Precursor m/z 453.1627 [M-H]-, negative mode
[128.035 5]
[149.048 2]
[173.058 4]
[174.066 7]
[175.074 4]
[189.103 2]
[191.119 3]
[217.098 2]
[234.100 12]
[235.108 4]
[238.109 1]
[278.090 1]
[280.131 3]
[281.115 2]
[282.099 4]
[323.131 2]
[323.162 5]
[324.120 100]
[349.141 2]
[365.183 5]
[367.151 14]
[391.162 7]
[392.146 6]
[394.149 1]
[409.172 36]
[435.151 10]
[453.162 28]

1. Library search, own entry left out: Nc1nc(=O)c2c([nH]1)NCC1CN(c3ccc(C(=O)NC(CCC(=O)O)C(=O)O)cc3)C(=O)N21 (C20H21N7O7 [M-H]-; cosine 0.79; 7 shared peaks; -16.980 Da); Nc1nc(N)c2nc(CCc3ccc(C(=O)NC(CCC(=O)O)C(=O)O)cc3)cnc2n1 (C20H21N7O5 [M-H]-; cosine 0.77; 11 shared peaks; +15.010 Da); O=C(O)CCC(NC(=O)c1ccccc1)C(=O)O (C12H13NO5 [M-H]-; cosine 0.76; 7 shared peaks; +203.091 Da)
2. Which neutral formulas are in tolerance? C18H21F3N8O3 (+2.4 ppm), C18H30ClF2N4O3P (-2.7 ppm), C20H22N8O5 (-2.9 ppm), C21H31F4O2PS (-4.1 ppm); 130 CHNOPSFCl formulas within 5 ppm
3. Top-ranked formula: C20H22N8O5
4. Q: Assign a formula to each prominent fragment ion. 435.151 C20H19N8O4-; 409.172 C19H21N8O3-; 174.066 C7H6N6-
5. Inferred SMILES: c1nc2nc(N)nc(N)c2nc1CN(C)c1ccc(C(=O)NC(CCC(=O)O)C(=O)O)cc1
6. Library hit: methotrexate
7. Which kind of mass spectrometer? Orbitrap ID-X
8. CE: 30% (normalized)
